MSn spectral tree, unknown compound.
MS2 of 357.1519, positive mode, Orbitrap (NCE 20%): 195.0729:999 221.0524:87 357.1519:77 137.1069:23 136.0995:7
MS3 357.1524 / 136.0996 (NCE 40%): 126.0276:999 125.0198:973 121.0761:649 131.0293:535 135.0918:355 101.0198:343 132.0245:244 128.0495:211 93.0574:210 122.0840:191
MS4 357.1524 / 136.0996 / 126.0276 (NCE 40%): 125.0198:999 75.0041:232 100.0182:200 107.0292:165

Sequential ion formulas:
C19H19F2N4O+, minus C11H7F2N2O gives C8H12N2+
{"adduct": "[M+H]+", "formula": "C19H18F2N4O", "smiles": "Cc1cc(NC(=O)Nc2ccc(N(C)C)cc2)c2cc(F)cc(F)c2n1"}
